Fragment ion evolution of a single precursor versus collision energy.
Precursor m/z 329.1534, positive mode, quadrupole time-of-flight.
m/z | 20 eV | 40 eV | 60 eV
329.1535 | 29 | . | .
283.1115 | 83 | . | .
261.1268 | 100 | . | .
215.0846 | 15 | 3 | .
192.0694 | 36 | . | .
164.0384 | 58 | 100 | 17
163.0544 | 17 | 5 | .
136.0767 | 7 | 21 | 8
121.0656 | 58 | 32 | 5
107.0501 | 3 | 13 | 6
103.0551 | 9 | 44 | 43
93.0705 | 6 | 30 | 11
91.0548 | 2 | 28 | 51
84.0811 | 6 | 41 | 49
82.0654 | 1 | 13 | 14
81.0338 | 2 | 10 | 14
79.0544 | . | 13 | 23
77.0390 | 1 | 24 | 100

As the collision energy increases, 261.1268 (C11H21N2O3S+) gives way to 77.0390 (C6H5+) as the dominant ion.
ADDUCT: [M+H]+
FRAGMENTS: 283.1115 C13H19N2O3S+, 261.1268 C11H21N2O3S+, 215.0846 C9H15N2O2S+, 192.0694 C7H14NO3S+, 164.0384 C5H10NO3S+, 136.0767 C8H10NO+, 121.0656 C8H9O+, 107.0501 C7H7O+
FORMULA: C15H24N2O4S
SMILES: C1CCN(S(=O)(=O)N2CCCC(OCC)C2)C1c1ccco1
